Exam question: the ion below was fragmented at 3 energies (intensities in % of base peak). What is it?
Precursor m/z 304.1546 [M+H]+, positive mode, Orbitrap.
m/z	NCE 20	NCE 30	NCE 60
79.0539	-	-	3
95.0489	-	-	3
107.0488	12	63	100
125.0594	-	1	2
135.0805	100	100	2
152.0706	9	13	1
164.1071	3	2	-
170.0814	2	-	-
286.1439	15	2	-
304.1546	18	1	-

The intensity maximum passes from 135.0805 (C9H11O+) at low energy to 107.0488 (C7H7O+) at high energy.
Question: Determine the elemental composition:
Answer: C17H21NO4
Question: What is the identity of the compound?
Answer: fenoterol
Question: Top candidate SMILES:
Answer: c1(O)cc(O)cc(C(O)CNC(C)Cc2ccc(O)cc2)c1
